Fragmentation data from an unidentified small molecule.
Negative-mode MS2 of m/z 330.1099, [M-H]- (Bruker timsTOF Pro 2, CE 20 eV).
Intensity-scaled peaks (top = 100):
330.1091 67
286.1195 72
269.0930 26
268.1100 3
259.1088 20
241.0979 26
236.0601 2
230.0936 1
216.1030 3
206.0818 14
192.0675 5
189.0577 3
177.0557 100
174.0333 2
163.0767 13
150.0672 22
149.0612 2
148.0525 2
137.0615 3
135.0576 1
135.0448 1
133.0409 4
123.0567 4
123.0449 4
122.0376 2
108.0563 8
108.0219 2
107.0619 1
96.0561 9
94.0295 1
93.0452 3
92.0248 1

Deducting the [M-H]- adduct from the precursor gives 330.1099 + 1.0073 = 331.1172 Da.
59 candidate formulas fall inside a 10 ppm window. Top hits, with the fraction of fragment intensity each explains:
C8H19ClFN7O4 +0.2 ppm, 84%
C16H17N3O5 +1.1 ppm, 89%
C14H19F2N3O2S +1.7 ppm, 83%
C13H18FN3O6 -2.4 ppm, 54%
C10H18N7O4P +4.2 ppm, 55%
Since C16H17N3O5 explains more fragment intensity than any rival, it was chosen (+1.1 ppm, RDBE 10).
Breaking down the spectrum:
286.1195 C15H16N3O3-, loss of carbon dioxide (CO2)
269.0930 C15H13N2O3-, loss of CH3NO2
241.0979 C14H13N2O2-, loss of C2H3NO3
206.0818 C11H12NO3-, loss of C5H4N2O2
177.0557 C10H9O3-, loss of C6H7N3O2
163.0767 C10H11O2-, loss of C6H5N3O3
150.0672 C7H8N3O-, loss of C9H8O4
Observed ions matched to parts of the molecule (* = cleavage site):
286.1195 *Cn1cc(NC(=O)C2COc3cc(OC)ccc3C2)cn1
206.0818 *NC(=O)C1COc2cc(OC)ccc2C1
177.0557 *Oc1ccc2c(c1)OCC(C(*)=O)C2
163.0767 *C1COc2cc(OC)ccc2C1
Structure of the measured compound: 2-[4-(7-methoxy-3,4-dihydro-2H-1-benzopyran-3-amido)-1H-pyrazol-1-yl]acetic acid, C16H17N3O5, c12cc(OC)ccc1CC(C(=O)Nc1cnn(CC(=O)O)c1)CO2.
